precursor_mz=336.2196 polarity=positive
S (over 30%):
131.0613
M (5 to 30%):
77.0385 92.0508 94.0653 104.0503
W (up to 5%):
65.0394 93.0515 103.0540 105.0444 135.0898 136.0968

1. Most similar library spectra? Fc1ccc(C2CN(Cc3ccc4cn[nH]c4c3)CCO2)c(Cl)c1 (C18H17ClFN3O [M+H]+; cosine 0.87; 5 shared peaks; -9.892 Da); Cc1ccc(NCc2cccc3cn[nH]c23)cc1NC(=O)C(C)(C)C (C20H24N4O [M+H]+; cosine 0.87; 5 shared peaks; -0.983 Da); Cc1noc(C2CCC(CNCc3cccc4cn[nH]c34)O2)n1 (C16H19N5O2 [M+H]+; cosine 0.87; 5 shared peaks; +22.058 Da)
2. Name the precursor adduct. [M+H]+
3. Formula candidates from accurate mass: C20H25N5 (+4.0 ppm), C15H31FN3O2P (-4.4 ppm), C12H26F5N5 (+4.4 ppm), C12H29N7O2S (+5.9 ppm); 16 CHNOPSFCl formulas within 10 ppm
4. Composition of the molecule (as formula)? C20H25N5
5. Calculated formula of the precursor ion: C20H26N5+
6. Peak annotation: 131.0613 C8H7N2+, 104.0503 C7H6N+, 94.0653 C6H8N+, 92.0508 C6H6N+, 77.0385 C6H5+
7. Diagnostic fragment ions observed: 77.0385 = phenyl
8. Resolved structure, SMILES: CN(Cc1cccnc1)CC1CCN(Cc2cccc3cn[nH]c23)C1
9. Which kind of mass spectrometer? Bruker timsTOF Pro 2
10. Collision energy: 60 eV
11. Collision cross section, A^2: 175.3
